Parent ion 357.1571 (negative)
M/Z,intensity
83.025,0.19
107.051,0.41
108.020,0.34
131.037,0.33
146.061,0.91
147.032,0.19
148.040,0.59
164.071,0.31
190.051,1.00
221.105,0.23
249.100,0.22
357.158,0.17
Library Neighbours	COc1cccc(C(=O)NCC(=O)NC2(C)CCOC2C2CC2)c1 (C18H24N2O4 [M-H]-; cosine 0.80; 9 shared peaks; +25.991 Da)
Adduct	[M-H]-
Formula	C18H22N4O4
Smiles	COc1cccc(C(=O)NCC(=O)Nc2cnn(CC3CCCO3)c2)c1
Instrument	Bruker timsTOF Pro 2
Collision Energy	40 eV
Ccs	196.6
